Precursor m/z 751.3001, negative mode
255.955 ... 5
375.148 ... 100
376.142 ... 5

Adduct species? [2M-H]-
Molecular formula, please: C21H20N4O3
What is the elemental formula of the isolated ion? C42H39N8O6-
Determine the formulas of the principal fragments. 375.148 C21H19N4O3-
Which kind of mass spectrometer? Bruker timsTOF Pro 2
CE: 60 eV
Collision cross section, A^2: 230.6
